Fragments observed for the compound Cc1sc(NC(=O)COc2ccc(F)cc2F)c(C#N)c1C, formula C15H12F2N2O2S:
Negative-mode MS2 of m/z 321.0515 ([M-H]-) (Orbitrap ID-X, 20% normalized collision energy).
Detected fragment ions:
# DOMINANT (above 30% of base peak)
321.050 273.049
# INTERMEDIATE (5-30%)
301.044 129.015 166.030
# MINOR (below 5%)
263.045 152.017
